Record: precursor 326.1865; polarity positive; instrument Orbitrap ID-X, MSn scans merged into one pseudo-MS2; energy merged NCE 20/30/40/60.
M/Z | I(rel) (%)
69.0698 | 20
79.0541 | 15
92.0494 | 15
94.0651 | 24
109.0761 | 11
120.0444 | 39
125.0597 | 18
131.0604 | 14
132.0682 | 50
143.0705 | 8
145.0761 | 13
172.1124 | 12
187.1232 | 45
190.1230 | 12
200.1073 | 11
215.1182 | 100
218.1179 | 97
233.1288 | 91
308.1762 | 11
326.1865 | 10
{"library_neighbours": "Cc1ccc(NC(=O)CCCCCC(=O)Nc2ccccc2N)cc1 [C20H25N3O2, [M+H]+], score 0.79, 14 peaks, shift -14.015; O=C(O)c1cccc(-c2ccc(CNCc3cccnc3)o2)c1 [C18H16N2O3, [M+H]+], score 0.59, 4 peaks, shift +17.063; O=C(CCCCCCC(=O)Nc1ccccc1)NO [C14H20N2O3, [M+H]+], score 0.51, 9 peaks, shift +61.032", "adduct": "[M+H]+", "formula": "C19H23N3O2", "fragments": "233.1288 C13H17N2O2+, 218.1179 C13H16NO2+, 215.1182 C13H15N2O+, 187.1232 C12H15N2+, 132.0682 C8H8N2+, 120.0444 C7H6NO+, 94.0651 C6H8N+, 69.0698 C5H9+", "rdbe": "10", "class": "Benzenoids > Benzene and substituted derivatives > Anilides", "groups": "amide, aniline nitrogen, benzene ring", "smiles": "Nc1ccccc1NC(=O)CCCCCC(=O)Nc1ccccc1"}
